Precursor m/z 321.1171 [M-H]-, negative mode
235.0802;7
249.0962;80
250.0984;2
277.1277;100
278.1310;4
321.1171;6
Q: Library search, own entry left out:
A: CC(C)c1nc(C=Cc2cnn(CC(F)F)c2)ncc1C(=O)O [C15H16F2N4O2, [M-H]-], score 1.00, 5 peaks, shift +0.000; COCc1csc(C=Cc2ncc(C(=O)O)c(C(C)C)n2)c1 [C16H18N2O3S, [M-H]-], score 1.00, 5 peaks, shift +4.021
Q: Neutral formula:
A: C15H16F2N4O2
Q: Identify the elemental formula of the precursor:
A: C15H15F2N4O2-
Q: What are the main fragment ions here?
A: 277.1277 C14H15F2N4-, 249.0962 C12H11F2N4-, 235.0802 C11H9F2N4-
Q: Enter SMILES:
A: CC(C)c1nc(C=Cc2cn(C)nc2C(F)F)ncc1C(=O)O
Q: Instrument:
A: Bruker timsTOF Pro 2
Q: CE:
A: 20 eV
Q: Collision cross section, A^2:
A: 187.4
